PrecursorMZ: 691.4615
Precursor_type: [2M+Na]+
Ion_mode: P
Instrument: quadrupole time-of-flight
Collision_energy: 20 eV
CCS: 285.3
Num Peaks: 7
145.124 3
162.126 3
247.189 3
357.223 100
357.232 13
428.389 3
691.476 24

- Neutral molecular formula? C18H30N4O2
- Propose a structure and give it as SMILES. CC(C)c1cc(C(=O)NCC2(N3CCCCC3)CCOCC2)n[nH]1
